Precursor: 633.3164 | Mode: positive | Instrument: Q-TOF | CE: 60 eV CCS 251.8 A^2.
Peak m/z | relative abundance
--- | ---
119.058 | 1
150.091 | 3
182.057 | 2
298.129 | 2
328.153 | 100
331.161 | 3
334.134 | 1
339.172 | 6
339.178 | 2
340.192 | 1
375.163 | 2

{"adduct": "[2M+Na]+", "neutral_mass": "305.1627", "formula": "C17H23NO4", "precursor_ion": "C34H46N2NaO8+", "groups": "carboxylic acid; amide; benzene ring", "smiles": "C1COCc2ccc(C(=O)NCC(CC)(CC)C(=O)O)cc21", "name": "2-{[(3,4-dihydro-1H-2-benzopyran-6-yl)formamido]methyl}-2-ethylbutanoic acid"}
